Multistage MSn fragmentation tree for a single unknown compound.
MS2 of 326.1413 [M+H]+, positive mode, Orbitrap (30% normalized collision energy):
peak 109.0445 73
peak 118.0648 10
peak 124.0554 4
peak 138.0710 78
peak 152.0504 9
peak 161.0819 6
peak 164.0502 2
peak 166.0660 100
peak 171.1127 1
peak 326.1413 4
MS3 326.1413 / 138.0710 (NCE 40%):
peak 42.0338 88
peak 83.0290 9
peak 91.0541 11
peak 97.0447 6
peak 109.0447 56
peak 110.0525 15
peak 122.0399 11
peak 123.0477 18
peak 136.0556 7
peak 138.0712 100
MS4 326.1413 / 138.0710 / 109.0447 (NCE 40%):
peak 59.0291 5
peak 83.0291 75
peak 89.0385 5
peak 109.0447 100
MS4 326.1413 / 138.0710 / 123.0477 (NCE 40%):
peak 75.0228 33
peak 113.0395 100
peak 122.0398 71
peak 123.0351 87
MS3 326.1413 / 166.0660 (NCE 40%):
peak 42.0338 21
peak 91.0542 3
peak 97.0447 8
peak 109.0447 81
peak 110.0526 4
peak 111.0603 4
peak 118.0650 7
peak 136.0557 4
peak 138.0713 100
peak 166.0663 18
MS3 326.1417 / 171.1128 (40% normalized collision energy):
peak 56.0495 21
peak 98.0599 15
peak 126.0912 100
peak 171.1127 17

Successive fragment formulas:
C17H17FN5O+, minus C9H8N4O gives C8H9FN+, minus CH3N gives C7H6F+
C17H17FN5O+, minus C9H8N4O gives C8H9FN+, minus CH3 gives C7H6FN+
C17H17FN5O+, minus C8H8N4 gives C9H9FNO+
Q: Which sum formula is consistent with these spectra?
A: C17H16FN5O
Q: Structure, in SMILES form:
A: Cc1ccc(-c2nnn(CC(=O)N(C)c3ccc(F)cc3)n2)cc1
